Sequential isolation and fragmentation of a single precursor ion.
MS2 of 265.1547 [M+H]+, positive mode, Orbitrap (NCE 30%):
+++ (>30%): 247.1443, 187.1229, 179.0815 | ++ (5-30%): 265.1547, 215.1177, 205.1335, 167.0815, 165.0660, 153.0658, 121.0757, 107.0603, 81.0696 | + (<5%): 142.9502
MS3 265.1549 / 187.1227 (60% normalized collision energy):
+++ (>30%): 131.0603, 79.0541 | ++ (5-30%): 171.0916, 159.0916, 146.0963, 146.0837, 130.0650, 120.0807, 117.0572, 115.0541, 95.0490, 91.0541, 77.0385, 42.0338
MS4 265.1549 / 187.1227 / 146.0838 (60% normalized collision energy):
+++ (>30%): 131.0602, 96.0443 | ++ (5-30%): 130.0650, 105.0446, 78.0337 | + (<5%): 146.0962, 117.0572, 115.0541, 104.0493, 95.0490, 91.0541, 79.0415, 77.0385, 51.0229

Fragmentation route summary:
C14H21N2O3+, minus C2H6O3 gives C12H15N2+, minus C3H5 gives C9H10N2+
Q: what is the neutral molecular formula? C14H20N2O3
2D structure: COC(=O)c1cccc(N(C)CC2CCCC2O)n1
